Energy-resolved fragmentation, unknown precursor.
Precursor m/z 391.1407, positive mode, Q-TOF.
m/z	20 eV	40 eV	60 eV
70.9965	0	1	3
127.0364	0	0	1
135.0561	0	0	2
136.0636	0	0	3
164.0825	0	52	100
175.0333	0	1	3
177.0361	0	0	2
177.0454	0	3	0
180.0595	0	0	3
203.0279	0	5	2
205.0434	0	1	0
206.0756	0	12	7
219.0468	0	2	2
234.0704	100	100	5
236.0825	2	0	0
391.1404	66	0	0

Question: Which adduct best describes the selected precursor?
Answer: [M+H]+
Question: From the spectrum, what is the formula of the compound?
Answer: C19H20F2N4OS
Question: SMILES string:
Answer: Cc1nn(C)c(=O)c(-c2nc(CN(C)Cc3c(F)cccc3F)cs2)c1C
